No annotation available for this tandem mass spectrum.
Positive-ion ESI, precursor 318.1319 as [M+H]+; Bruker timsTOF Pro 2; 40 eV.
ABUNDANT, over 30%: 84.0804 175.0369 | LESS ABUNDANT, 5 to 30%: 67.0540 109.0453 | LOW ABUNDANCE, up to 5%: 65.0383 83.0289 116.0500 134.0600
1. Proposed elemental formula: C15H18F3NO3
2. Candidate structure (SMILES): COCC1CCC1NC(=O)Cc1cccc(OC(F)(F)F)c1
